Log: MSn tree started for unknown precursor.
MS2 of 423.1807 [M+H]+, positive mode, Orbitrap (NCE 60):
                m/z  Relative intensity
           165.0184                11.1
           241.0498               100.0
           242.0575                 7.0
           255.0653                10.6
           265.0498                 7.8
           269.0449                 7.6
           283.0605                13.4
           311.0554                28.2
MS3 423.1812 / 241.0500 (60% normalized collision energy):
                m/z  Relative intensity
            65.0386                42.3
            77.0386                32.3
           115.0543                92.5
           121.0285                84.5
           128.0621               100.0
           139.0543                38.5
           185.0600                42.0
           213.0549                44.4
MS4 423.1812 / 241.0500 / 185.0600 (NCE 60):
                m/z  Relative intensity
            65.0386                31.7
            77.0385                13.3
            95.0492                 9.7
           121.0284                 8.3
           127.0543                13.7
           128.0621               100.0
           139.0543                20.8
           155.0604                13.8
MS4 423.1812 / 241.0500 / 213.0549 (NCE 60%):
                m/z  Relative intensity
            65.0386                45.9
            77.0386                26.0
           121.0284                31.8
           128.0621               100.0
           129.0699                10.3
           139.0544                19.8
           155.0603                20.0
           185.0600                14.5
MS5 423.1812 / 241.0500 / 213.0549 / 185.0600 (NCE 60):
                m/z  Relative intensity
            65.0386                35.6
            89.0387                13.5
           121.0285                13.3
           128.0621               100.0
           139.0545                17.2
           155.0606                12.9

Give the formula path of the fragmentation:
C25H27O6+, minus C11H18O2 gives C14H9O4+, minus C2O2 gives C12H9O2+
C25H27O6+, minus C11H18O2 gives C14H9O4+, minus CO gives C13H9O3+, minus CO gives C12H9O2+
1. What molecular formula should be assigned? C25H26O6
2. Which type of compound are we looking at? Phenylpropanoids and polyketides > Flavonoids > Flavones
3. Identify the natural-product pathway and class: Shikimates and Phenylpropanoids / Flavonoids
4. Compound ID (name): Mulberrin
5. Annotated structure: CC(C)=CCc1c(-c2ccc(O)cc2O)oc2c(CC=C(C)C)c(O)cc(O)c2c1=O
6. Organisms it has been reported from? Morus alba, Artocarpus heterophyllus, Morus mongolica, Morus indica and 6 more
